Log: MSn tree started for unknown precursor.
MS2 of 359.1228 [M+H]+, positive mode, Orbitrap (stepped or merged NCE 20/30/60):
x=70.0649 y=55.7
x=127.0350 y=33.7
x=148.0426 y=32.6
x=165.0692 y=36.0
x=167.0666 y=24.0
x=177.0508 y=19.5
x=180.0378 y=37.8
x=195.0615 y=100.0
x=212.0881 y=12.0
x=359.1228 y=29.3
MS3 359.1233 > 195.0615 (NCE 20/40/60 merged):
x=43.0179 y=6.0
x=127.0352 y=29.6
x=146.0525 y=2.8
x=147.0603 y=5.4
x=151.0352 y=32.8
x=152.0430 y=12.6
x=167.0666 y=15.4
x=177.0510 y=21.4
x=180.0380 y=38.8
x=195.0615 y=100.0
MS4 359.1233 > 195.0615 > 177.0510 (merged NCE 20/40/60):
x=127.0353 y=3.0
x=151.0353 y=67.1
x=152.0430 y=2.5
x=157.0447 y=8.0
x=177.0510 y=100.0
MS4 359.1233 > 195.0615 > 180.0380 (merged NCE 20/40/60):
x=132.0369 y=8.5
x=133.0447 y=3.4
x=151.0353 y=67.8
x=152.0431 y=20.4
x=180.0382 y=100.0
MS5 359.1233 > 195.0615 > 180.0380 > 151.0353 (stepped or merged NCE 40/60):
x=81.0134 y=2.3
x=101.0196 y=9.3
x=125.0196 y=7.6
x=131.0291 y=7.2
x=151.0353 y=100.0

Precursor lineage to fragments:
C16H21F2N2O3S+ -(C5H12N2O2S)-> C11H9F2O+ -(H2O)-> C11H7F2+
C16H21F2N2O3S+ -(C5H12N2O2S)-> C11H9F2O+ -(CH3)-> C10H6F2O+ -(CHO)-> C9H5F2+
Proposed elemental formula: C16H20F2N2O3S. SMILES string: Fc1cc(C2(C)CC2C(=O)NC2CC(NS(C)(=O)=O)C2)ccc1F.
